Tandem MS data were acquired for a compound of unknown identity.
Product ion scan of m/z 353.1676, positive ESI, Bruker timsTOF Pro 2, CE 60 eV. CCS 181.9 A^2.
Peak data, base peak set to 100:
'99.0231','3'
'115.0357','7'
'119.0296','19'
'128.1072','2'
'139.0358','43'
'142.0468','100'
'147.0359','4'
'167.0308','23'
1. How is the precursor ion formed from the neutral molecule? [M+H]+
2. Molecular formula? C18H22F2N2O3
3. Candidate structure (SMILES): N1(C(=O)CC(NC(C)=O)c2ccc(F)cc2F)CCOCC12CCC2
